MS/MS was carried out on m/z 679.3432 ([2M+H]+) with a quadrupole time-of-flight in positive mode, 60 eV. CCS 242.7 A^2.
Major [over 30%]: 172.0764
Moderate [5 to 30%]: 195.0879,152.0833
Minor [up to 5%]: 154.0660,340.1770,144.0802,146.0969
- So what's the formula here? C18H21N5O2
- What's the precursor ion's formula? C36H43N10O4+
- Assign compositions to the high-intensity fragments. 195.0879 C8H11N4O2+, 172.0764 C11H10NO+, 152.0833 C7H10N3O+
- how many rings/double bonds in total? 11
- Can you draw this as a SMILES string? c1c(C(=O)N2CCC(c3nc(=O)[nH][nH]3)CC2)n(CC)c2ccccc12
